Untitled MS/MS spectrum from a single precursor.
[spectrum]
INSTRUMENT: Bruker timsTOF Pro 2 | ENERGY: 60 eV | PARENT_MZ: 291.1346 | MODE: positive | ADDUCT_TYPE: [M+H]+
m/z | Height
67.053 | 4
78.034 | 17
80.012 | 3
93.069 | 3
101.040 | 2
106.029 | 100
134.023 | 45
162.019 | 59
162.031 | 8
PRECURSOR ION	C15H19N2O4+
FORMULA	C15H18N2O4
GROUPS	amide; benzene ring
SMILES	CC1(C)CC(NC(=O)c2cccc3oc(=O)[nH]c23)CCO1
